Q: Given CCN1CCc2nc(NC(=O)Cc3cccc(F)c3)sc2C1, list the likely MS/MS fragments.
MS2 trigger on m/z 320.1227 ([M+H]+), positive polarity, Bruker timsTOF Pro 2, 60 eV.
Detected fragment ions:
(127.033 1.00) C5H7N2S+ / (109.045 0.63) C7H6F+ / (100.021 0.27) / (83.029 0.08) / (68.049 0.07) C4H6N+ / (85.010 0.03)
Collision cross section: 182.3
